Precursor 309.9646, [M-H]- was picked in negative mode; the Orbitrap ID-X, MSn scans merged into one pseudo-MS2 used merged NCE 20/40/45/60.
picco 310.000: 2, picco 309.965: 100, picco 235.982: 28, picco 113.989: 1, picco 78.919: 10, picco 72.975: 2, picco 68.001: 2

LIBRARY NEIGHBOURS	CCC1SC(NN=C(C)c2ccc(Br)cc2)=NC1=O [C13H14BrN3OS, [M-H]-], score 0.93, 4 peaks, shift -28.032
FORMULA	C11H10BrN3OS
SMILES	CC(=NNC1=NC(=O)CS1)c1ccc(Br)cc1
